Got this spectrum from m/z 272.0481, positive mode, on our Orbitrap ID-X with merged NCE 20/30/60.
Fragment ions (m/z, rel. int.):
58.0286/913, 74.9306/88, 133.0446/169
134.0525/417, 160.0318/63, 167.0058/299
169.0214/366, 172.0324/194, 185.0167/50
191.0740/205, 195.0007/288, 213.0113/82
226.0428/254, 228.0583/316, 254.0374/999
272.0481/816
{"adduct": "[M+H]+", "neutral_mass": "271.0411", "precursor_ion": "C12H12ClFNO3+", "fragments": "254.0374 C12H10ClFNO2+; 228.0583 C11H12ClFNO+; 226.0428 C11H10ClFNO+; 195.0007 C10H5ClFO+; 169.0214 C9H7ClF+; 167.0058 C9H5ClF+; 134.0525 C9H7F+; 58.0286 C2H4NO+", "neutral_losses": "H2O (water) to 254.0374, CO2 (carbon dioxide) to 228.0583, CH2O2 (formic acid (or H2O + CO)) to 226.0428", "formula": "C12H11ClFNO3", "rdbe": "7", "groups": "carboxylic acid, lactam, benzene ring, aryl fluoride, aryl chloride", "smiles": "CN1C(=O)CC(C(=O)O)C1c1ccc(Cl)c(F)c1"}
